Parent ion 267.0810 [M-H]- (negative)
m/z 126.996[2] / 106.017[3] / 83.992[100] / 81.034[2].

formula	C12H16N2O3S
precursor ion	C12H15N2O3S-
fragments	83.992 C3H2NS-
name	2-(1,3-thiazole-4-amido)cycloheptane-1-carboxylic acid
smiles	O=C(NC1CCCCCC1C(=O)O)c1cscn1
instrument	Bruker timsTOF Pro 2
collision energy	60 eV
ccs	164.2
